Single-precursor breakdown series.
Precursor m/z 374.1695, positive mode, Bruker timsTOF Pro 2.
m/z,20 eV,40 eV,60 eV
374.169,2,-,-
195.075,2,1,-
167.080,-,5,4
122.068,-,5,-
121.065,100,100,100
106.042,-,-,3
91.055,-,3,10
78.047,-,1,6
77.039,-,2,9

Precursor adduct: [M+H]+
Formula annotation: C17H22F3N3O3
Predicted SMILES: COc1ccc(CN(C)C(=O)CN2CCN(CC(F)(F)F)C(=O)C2)cc1
